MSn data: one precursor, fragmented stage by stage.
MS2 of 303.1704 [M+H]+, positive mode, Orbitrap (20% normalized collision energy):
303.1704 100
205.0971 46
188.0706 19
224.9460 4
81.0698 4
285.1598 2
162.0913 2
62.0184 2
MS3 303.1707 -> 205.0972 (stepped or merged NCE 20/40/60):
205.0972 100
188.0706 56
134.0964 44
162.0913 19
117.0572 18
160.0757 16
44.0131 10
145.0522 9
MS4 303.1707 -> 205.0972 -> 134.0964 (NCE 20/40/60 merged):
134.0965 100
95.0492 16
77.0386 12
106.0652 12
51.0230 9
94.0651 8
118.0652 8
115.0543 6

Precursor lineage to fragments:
C17H23N2O3+ -(C6H10O)-> C11H13N2O2+ -(C2HNO2)-> C9H12N+
Candidate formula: C17H22N2O3. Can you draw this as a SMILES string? CC1(C)C(=O)Nc2ccc(C(=O)NC3CCC(O)CC3)cc21.
